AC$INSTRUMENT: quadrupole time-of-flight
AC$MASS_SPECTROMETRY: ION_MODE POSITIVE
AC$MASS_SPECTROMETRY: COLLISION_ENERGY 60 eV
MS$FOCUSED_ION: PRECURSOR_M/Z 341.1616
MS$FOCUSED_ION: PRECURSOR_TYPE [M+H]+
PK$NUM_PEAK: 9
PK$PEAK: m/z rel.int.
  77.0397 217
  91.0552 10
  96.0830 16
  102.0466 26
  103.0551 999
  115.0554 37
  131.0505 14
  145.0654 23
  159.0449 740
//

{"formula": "C18H20N4O3", "smiles": "c1(C)ccc2oc(C(=O)N3CCCC(O)(Cn4ccnn4)C3)cc2c1", "name": "1-(5-methyl-1-benzofuran-2-carbonyl)-3-[(1H-1,2,3-triazol-1-yl)methyl]piperidin-3-ol"}
